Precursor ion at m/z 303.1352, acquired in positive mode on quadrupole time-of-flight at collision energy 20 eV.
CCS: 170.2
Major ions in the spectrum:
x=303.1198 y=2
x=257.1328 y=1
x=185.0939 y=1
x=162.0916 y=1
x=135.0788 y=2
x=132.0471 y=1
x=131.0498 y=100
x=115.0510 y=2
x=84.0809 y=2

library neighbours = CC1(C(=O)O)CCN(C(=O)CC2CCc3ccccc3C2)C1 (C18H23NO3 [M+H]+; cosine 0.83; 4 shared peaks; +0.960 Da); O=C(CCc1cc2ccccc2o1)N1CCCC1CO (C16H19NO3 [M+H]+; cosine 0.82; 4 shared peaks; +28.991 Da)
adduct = [M+H]+
formula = C16H18N2O4
fragments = 131.0498 C9H7O+
smiles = CN(Cc1cc2ccccc2o1)C(=O)C1CCC(C(=O)O)N1
name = (2S,5R)-5-{[(1-benzofuran-2-yl)methyl](methyl)carbamoyl}pyrrolidine-2-carboxylic acid
